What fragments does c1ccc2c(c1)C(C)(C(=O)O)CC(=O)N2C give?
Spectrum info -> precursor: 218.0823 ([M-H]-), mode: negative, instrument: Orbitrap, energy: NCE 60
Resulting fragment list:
Medium, 5–30 %:
130.0659 [C9H8N-]
Tall, > 30 %:
157.0530 [C10H7NO-], 172.0766 [C11H10NO-]
